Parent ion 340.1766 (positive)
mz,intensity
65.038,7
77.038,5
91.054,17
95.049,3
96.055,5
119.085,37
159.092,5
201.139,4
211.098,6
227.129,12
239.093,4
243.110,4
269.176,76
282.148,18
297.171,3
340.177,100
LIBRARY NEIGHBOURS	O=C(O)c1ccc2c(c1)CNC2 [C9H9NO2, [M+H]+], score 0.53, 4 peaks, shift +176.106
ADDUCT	[M+H]+
CANDIDATE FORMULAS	C18H21N5O2 (-0.6 ppm), C15H30FNO2S2 (-2.6 ppm), C13H24F3N5S (-3.3 ppm), C12H27Cl2N7 (-3.5 ppm); 16 CHNOPSFCl formulas within 5 ppm
FORMULA	C18H21N5O2
FRAGMENTS	119.085 C9H11+, 91.054 C7H7+, 77.038 C6H5+
SMILES	Cc1cc(C)cc(N2CC(C)Cn3c2nc2c3c(=O)[nH]c(=O)n2C)c1
INSTRUMENT	Orbitrap ID-X, MSn scans merged into one pseudo-MS2
COLLISION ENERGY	merged NCE 20/40/60
